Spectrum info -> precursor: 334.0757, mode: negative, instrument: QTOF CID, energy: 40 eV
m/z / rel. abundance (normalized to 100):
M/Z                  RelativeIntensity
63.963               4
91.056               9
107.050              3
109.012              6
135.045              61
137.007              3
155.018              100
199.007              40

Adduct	[M-H]-
Formula	C16H17NO5S
Smiles	CCc1ccc(O)c(NS(=O)(=O)c2ccc(C)c(C(=O)O)c2)c1
